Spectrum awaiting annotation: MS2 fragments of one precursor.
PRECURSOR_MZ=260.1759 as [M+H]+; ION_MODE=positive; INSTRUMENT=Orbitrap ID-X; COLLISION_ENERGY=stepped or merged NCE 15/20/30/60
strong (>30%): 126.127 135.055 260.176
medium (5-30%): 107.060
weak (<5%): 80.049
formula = C15H21N3O
smiles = Cc1ccncc1NC(=O)N1CCC2(CCCC2)C1
